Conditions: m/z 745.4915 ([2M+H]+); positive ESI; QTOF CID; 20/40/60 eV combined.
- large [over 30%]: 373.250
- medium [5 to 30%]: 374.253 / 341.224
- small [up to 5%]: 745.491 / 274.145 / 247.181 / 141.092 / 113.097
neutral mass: 372.2413
formula: C22H32N2O3
fragments: 373.250 C22H33N2O3+; 341.224 C21H29N2O2+; 141.092 C8H13O2+
groups: amide; methoxy; benzene ring; piperidine
smiles: COCCC1(C(=O)Nc2ccc(C(=O)N3CCC(C)CC3)cc2C)CCC1
